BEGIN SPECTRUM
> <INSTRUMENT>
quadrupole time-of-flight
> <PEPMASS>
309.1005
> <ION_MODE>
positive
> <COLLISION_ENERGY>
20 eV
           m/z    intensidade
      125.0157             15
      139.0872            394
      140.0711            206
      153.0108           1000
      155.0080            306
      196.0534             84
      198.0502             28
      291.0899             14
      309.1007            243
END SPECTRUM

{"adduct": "[M+H]+", "formula": "C15H17ClN2O3", "groups": "amide, imide, benzene ring, aryl chloride", "smiles": "Cc1cc(C(=O)NCCN2C(=O)CCCC2=O)ccc1Cl"}
